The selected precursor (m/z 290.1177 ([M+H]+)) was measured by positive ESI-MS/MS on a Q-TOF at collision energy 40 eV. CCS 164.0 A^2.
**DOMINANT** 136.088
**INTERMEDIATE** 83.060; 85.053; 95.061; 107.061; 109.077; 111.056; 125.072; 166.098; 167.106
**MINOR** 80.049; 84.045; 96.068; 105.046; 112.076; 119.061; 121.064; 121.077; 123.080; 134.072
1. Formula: C11H19N3O4S
2. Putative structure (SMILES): COCCS(=O)(=O)N1CCOC(c2cnn(C)c2)C1
3. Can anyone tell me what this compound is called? 4-(2-methoxyethanesulfonyl)-2-(1-methyl-1H-pyrazol-4-yl)morpholine
